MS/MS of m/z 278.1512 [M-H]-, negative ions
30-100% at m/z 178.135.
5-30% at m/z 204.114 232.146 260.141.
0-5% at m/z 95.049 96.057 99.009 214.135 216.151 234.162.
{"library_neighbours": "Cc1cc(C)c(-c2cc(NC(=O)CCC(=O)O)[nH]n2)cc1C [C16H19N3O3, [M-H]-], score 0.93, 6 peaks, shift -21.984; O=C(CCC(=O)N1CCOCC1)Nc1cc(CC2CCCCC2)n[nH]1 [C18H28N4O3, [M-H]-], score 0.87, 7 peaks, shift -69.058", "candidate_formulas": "C14H21N3O3 (+0.7 ppm), C11H22FN3O4 (-3.4 ppm), C8H22N7O2P (+4.4 ppm); 11 CHNOPSFCl formulas within 10 ppm", "formula": "C14H21N3O3", "smiles": "O=C(O)CCC(=O)Nc1cc(CC2CCCCC2)n[nH]1", "instrument": "Bruker timsTOF Pro 2", "collision_energy": "40 eV", "ccs": "175.8"}
